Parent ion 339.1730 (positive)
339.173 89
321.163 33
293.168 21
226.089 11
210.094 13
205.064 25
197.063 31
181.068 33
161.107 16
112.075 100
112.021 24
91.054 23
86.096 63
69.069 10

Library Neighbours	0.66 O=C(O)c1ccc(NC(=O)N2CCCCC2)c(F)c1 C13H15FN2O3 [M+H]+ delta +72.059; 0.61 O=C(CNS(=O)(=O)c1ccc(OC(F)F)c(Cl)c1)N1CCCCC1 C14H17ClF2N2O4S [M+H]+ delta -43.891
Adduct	[M+H]+
Neutral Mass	338.1664
Formula	C17H26N2O3S
Precursor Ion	C17H27N2O3S+
Fragments	321.163 C17H25N2O2S+; 293.168 C16H25N2OS+; 205.064 C7H13N2O3S+; 197.063 C10H13O2S+; 181.068 C10H13OS+; 112.075 C6H10NO+; 112.021 C5H6NS+; 86.096 C5H12N+
Rdbe	6
Smiles	CC(C)(C)c1ccc(S(=O)(=O)NCC(=O)N2CCCCC2)cc1
Instrument	Orbitrap ID-X
Collision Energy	NCE 30
